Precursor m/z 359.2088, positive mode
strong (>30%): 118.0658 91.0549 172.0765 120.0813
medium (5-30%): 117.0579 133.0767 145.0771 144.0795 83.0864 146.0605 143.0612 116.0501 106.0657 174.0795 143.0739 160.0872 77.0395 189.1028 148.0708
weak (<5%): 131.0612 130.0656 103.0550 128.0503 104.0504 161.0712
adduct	[M+H]+
neutral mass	358.2005
formula	C19H26N4O3
fragments	172.0765 C11H10NO+, 118.0658 C8H8N+, 91.0549 C7H7+
rdbe	9
name	3-{[(5-cyclohexyl-1,2,4-oxadiazol-3-yl)methyl]amino}-N-(2-hydroxyethyl)-2-methylbenzamide
smiles	Cc1c(NCc2noc(C3CCCCC3)n2)cccc1C(=O)NCCO
instrument	Bruker timsTOF Pro 2
collision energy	60 eV
ccs	198.9
